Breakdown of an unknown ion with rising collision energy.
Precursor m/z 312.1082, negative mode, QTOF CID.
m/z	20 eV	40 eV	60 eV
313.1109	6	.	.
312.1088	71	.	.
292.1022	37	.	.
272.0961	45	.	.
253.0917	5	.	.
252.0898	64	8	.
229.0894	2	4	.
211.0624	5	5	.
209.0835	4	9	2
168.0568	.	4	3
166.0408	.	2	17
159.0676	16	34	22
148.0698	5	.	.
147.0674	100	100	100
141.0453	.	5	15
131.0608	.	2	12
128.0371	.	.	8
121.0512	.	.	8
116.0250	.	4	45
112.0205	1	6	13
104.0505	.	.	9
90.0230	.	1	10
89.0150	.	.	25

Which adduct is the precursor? [M-H]-. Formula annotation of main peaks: 292.1022 C13H12F2N5O-, 272.0961 C13H11FN5O-, 252.0898 C13H10N5O-, 159.0676 C8H7N4-, 147.0674 C7H7N4-, 131.0608 C8H7N2-, 116.0250 C6H2N3-, 112.0205 C5H3FNO-. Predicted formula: C13H14F3N5O. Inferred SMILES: Cc1nnc(N2CC(C(N)=O)C(C(F)(F)F)C2)c(C#N)c1C. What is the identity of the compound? (3S,4S)-1-(4-cyano-5,6-dimethylpyridazin-3-yl)-4-(trifluoromethyl)pyrrolidine-3-carboxamide.
